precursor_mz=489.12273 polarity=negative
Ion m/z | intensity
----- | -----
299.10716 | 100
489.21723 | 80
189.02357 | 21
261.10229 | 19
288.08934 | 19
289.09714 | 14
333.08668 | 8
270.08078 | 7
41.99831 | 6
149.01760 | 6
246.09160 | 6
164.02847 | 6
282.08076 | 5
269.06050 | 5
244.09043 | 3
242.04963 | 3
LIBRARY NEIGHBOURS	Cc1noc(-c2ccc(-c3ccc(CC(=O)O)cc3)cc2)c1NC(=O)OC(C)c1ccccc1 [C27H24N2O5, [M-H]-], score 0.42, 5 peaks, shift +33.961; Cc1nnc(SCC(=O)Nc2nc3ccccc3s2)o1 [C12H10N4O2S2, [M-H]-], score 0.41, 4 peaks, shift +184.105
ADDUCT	[M-H]-
FORMULA	C27H23ClN2O5
PRECURSOR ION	C27H22ClN2O5-
FRAGMENTS	333.08668 C19H13N2O4-, 261.10229 C17H13N2O-, 246.09160 C17H12NO-, 41.99831 CNO-
SMILES	c1cc(-c2ccc(CC(=O)O)cc2)ccc1-c1onc(C)c1NC(=O)OC(C)c1ccccc1Cl
INSTRUMENT	Orbitrap ID-X, MSn scans merged into one pseudo-MS2
COLLISION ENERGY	NCE 20/30/40/45/60 merged
